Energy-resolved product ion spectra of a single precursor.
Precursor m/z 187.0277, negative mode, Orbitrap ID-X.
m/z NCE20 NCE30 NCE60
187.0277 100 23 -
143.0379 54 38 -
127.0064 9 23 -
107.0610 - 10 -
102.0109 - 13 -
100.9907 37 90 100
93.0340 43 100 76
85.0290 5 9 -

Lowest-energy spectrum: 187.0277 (C7H8ClN2O2-) on top. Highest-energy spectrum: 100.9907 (C3H2ClN2-) on top.
Question: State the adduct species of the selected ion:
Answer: [M-H]-
Question: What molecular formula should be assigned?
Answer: C7H9ClN2O2
Question: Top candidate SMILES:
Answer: CC(C)(C(=O)O)n1cc(Cl)cn1
